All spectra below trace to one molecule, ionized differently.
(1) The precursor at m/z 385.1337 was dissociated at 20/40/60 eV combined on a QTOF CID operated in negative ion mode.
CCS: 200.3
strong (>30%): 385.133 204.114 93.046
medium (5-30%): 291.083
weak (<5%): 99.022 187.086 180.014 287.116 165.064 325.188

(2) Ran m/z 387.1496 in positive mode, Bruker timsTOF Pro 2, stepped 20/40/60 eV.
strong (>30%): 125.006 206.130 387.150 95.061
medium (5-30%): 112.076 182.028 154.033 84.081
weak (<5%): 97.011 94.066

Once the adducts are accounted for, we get 386.1410 from 385.1337 as [M-H]-, 386.1423 from 387.1496 as [M+H]+.
Question: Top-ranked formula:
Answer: C19H22N4O3S
Question: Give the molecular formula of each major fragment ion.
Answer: from the [M+H]+ precursor, 206.130 C11H16N3O+; 182.028 C8H8NO2S+; 125.006 C6H5OS+; 112.076 C6H10NO+; 95.061 C5H7N2+
Question: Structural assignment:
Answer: Cc1ccc(C(=O)NCC(=O)N2CCC(C(=O)Nc3ccncc3)CC2)s1
